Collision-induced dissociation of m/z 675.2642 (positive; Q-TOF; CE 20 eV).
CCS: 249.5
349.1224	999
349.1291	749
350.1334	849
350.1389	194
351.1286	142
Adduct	[2M+Na]+
Formula	C17H18N4O3
